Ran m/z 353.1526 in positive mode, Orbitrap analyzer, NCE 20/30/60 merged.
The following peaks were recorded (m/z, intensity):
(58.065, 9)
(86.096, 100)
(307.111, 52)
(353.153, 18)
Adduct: [M+H]+
Formula: C17H24N2O4S
Smiles: CCOC(=O)c1c(NC(=O)CN(CC)CC)sc2c1CCCC2=O
